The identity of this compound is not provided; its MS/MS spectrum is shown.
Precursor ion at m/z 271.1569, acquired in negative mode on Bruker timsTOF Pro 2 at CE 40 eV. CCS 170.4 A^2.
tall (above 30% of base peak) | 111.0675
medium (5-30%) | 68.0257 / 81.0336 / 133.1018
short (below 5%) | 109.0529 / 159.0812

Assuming [M-H]-, what neutral mass results? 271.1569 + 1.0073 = 272.1642 Da.
Elemental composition C15H20N4O (+1.7 ppm, RDBE 8), picked from 10 formulas within 10 ppm.
Peak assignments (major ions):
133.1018 C10H13-, loss of C5H6N4O
111.0675 C4H7N4-, loss of C11H12O
68.0257 C2H2N3-, loss of C13H17NO
Identified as c1(CC(=O)N(C)Cc2nnc[nH]2)c(C)cc(C)cc1C (molecular formula C15H20N4O).
